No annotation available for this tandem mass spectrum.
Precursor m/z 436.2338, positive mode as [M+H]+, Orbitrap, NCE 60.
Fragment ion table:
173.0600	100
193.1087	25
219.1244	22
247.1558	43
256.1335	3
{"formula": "C24H29N5O3", "groups": "amide, aniline nitrogen, benzene ring, piperidine, morpholine, furan, pyrimidine", "smiles": "CCc1ccc2occ(C(=O)NC3CCCN(c4cc(N5CCOCC5)ncn4)C3)c2c1"}
